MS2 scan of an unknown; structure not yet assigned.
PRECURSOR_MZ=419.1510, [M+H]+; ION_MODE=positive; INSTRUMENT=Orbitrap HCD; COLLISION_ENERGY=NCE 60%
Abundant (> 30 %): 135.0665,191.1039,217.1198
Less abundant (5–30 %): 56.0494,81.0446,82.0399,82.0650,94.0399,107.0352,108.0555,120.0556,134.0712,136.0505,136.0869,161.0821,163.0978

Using [M+H]+, the arithmetic 419.1510 - 1.0073 gives 418.1437 Da for M.
95 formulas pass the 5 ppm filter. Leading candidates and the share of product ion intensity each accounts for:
C13H17F3N10O3 0.0 ppm, 100%
C20H24Cl2N6 -0.5 ppm, 100%
C18H20ClFN8O +1.1 ppm, 100%
Fragment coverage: C18H20ClFN8O equals C20H24Cl2N6. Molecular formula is C18H20ClFN8O (+1.1 ppm, RDBE 12).
Explaining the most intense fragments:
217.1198 C10H13N6+, loss of C8H8ClFN2O
191.1039 C8H11N6+, loss of C10H10ClFN2O
82.0650 C5H8N+, loss of C13H13ClFN7O
81.0446 C4H5N2+, loss of C14H16ClFN6O
56.0494 C3H6N+, loss of C15H15ClFN7O
Best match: CCn1nnc2c(N3CCN(CC(=O)Nc4ccc(F)c(Cl)c4)CC3)ncnc21 [C18H20ClFN8O]
Isomers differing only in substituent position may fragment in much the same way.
